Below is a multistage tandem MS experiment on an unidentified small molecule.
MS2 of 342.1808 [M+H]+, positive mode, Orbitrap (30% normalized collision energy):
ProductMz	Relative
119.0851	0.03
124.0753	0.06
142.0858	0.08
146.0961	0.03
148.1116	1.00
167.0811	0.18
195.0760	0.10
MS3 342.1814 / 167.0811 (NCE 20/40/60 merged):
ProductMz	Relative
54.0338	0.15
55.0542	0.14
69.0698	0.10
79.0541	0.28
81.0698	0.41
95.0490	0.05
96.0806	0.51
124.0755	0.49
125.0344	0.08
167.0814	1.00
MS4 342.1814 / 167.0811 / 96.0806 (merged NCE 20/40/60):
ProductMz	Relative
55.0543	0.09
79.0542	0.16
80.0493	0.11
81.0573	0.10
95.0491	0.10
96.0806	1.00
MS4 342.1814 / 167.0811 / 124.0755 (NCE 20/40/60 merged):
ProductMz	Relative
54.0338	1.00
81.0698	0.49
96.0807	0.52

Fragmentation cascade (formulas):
C19H24N3O3+, minus C11H13NO gives C8H11N2O2+, minus C2HNO2 gives C6H10N+
C19H24N3O3+, minus C11H13NO gives C8H11N2O2+, minus CHNO gives C7H10NO+
{"formula": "C19H23N3O3", "smiles": "Cc1cccc2c1CCN(C(=O)C1CCC3(CC1)NC(=O)NC3=O)C2"}
